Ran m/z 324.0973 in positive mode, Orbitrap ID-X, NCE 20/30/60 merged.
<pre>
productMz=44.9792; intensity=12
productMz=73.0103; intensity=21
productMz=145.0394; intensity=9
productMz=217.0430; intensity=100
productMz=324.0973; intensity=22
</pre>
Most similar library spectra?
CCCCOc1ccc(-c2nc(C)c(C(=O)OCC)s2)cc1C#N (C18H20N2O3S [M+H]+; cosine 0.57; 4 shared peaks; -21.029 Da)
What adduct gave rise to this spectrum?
[M+H]+
How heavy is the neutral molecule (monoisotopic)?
323.0904
Molecular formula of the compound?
C15H15F2N3OS
Report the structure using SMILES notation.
C1CC(F)(F)CN1C(=O)Nc1ccc(-c2nc(C)cs2)cc1
